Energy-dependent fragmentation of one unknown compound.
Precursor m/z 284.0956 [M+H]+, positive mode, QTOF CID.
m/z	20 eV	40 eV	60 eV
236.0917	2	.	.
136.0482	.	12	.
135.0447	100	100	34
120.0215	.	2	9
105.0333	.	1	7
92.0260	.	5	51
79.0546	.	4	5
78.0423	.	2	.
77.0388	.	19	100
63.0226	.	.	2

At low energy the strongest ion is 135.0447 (C8H7O2+), but at high energy 77.0388 (C6H5+) outgrows it.
- Annotate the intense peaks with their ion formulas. 135.0447 C8H7O2+, 92.0260 C6H4O+, 77.0388 C6H5+
- MolecularFormula: C13H17NO4S
- Structure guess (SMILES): COc1ccccc1C(=O)NC(CCSC)C(=O)O
